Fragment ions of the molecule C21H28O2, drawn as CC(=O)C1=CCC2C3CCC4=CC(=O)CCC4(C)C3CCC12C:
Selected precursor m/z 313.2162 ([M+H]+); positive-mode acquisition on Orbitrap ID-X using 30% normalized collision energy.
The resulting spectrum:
135.0804|10 [C9H11O+]
109.0648|90 [C7H9O+]
97.0647|100 [C6H9O+]
